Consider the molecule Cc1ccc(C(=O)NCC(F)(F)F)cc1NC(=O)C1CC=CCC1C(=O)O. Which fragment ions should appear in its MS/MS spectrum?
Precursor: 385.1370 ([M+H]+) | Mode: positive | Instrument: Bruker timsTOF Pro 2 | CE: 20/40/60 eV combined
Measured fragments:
	79.0542=217
	81.0698=162
	108.0812=271
	117.0340=201
	231.0744=214
	233.0902=599
	259.0693=446
	367.1273=1000
Collision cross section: 192.5
